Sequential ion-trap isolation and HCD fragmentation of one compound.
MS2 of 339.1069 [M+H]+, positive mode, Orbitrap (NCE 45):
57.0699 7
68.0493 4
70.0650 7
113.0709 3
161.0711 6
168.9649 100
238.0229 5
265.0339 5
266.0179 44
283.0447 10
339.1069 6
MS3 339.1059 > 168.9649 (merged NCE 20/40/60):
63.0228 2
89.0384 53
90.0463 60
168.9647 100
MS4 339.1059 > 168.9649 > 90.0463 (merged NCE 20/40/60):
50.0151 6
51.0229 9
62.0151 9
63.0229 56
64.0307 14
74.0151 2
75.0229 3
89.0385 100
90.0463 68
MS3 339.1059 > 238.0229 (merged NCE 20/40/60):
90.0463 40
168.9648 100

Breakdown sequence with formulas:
C16H24BrN2O+ -(C9H18N2O)-> C7H6Br+ -(Br)-> C7H6+
C16H24BrN2O+ -(C5H11NO)-> C11H13BrN+
Question: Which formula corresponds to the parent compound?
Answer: C16H23BrN2O
Question: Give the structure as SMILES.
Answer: CCOc1ccc(Br)cc1CNC1CN2CCC1CC2
